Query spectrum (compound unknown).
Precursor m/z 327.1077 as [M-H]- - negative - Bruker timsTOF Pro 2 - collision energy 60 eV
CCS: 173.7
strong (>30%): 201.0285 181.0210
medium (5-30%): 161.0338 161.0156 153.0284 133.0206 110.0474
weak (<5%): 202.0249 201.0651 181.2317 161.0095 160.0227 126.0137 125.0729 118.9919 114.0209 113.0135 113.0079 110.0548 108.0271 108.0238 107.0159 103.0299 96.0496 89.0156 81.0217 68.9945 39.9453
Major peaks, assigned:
201.0285 C8H4F3N2O-, 161.0338 C6H4F3N2-, 161.0156 C8H2FN2O-, 113.0135 C7HN2-, 110.0474 C5H6N2O-
Which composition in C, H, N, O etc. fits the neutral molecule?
C14H15F3N4O2
Which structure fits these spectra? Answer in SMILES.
C(F)(F)(F)c1ccnc(NC(=O)COc2c(C)nn(C)c2C)c1
